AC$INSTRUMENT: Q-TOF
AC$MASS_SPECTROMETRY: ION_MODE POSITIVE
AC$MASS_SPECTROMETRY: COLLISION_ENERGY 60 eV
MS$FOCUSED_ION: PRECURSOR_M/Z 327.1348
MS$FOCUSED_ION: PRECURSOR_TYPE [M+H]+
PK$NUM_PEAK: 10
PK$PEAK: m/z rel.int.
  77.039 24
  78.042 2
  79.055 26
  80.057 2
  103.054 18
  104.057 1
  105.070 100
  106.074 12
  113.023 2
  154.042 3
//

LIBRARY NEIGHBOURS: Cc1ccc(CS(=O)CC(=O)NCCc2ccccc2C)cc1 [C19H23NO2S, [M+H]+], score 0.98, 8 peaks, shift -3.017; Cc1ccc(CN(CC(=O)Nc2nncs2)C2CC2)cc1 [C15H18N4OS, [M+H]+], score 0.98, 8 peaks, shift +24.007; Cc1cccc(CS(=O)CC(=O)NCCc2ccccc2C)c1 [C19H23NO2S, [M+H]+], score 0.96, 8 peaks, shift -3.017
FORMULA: C18H18N2O4
FRAGMENTS: 105.070 C8H9+, 79.055 C6H7+, 77.039 C6H5+
DIAGNOSTIC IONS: 77.039 = phenyl
SMILES: c1cc(NC(=O)C2CC2C(=O)O)c(=O)n(Cc2ccc(C)cc2)c1
NAME: 2-({1-[(4-methylphenyl)methyl]-2-oxo-1,2-dihydropyridin-3-yl}carbamoyl)cyclopropane-1-carboxylic acid
